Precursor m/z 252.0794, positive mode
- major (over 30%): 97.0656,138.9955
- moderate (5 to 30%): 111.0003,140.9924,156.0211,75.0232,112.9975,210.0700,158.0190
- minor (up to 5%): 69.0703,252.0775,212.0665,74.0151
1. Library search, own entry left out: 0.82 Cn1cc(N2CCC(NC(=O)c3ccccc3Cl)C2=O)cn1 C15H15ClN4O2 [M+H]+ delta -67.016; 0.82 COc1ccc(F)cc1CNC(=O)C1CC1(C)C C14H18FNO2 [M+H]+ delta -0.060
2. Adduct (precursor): [M+H-H2O]+
3. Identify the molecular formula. C13H16ClNO3
4. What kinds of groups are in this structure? carboxylic acid; amide; benzene ring; aryl chloride
5. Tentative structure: CCC(C)(CC(=O)O)NC(=O)c1ccccc1Cl
6. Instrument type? Bruker timsTOF Pro 2
7. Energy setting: stepped 20/40/60 eV
8. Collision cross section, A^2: 150.5
